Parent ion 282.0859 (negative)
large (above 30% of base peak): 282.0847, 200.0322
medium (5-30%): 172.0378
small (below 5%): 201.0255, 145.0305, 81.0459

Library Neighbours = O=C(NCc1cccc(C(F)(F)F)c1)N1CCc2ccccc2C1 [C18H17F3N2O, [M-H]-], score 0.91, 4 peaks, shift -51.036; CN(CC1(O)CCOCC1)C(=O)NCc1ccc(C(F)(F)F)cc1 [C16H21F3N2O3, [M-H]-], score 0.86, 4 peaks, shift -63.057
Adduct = [M-H]-
Formula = C13H12F3N3O
Precursor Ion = C13H11F3N3O-
Fragments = 172.0378 C8H5F3N-; 81.0459 C4H5N2-
Smiles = Cn1nccc1C(=O)NCc1ccc(C(F)(F)F)cc1
Instrument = Bruker timsTOF Pro 2
Collision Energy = 20 eV
Ccs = 184.6
